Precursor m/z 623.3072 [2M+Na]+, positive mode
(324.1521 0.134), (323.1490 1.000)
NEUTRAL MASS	300.1586
FORMULA	C16H20N4O2
INSTRUMENT	Bruker timsTOF Pro 2
COLLISION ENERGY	40 eV
CCS	242.1
